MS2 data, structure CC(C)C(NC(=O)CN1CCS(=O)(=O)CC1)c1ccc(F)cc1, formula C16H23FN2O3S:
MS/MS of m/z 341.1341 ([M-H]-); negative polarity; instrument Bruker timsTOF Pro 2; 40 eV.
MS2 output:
<mz_values>223.1265 180.0708 78.9862 249.1416 95.0310 249.1360 192.0820 249.1487</mz_values>
<intensity_values>1000 533 411 117 57 44 26 21</intensity_values>
<label>"" "" "CH3O2S-" "C14H18FN2O-" "C6H4F-" "" "" ""</label>
Collision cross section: 178.2
